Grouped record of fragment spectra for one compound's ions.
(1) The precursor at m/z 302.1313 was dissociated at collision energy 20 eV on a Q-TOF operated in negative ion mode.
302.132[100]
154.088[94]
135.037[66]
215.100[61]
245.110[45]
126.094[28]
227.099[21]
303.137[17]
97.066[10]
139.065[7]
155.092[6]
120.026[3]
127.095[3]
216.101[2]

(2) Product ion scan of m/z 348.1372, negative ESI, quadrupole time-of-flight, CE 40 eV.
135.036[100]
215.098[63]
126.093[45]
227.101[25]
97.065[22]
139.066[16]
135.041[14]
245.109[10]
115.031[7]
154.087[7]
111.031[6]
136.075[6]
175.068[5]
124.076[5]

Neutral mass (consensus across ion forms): 303.1386 from 302.1313 as [M-H]-, 303.1390 from 348.1372 as [M+HCOO]-
FORMULA: C16H18FN3O2
FRAGMENTS: from the [M+HCOO]- precursor, 227.101 C14H12FN2-; 215.098 C13H12FN2-; 135.036 C7H4FN2-; 126.093 C7H12NO-; 97.065 C6H9O-
SMILES: CNC(=O)C12CCOCC1CN(c1cccc(F)c1C#N)C2
